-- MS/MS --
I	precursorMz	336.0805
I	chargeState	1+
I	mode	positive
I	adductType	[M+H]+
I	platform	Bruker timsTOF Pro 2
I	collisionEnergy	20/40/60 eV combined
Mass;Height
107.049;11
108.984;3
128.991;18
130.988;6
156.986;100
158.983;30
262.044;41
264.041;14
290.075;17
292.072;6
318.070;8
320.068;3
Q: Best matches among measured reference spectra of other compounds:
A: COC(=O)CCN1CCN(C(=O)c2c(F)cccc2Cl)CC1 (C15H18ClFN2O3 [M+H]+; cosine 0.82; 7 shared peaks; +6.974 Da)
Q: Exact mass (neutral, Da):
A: 335.0724
Q: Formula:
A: C17H15ClFNO3
Q: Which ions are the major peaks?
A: 318.070 C17H14ClFNO2+; 290.075 C16H14ClFNO+; 262.044 C14H10ClFNO+; 156.986 C7H3ClFO+; 128.991 C6H3ClF+
Q: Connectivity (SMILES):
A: c1(F)cc(Cl)ccc1C(=O)Nc1ccc(CC(C)C(=O)O)cc1
Q: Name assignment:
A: 3-[4-(4-chloro-2-fluorobenzamido)phenyl]-2-methylpropanoic acid
